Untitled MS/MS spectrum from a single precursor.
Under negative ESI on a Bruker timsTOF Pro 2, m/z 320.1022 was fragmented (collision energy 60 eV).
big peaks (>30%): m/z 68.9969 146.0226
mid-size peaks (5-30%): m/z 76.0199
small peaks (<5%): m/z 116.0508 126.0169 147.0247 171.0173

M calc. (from [M-H]-): 320.1022 + 1.0073 = 321.1095 Da
Elemental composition C16H14F3N3O (+1.8 ppm, RDBE 10), picked from 50 formulas within 10 ppm.
Fragment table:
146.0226 C6H3F3N-, loss of C10H10N2O
68.9969 CF3-, loss of C15H13N3O
Bond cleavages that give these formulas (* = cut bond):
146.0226 *c1ccc(C(F)(F)F)nc1
68.9969 *C(F)(F)F
Solution: N-[(1R,2R)-1-amino-2,3-dihydro-1H-inden-2-yl]-6-(trifluoromethyl)pyridine-3-carboxamide (C16H14F3N3O), SMILES NC1c2ccccc2CC1NC(=O)c1ccc(C(F)(F)F)nc1.
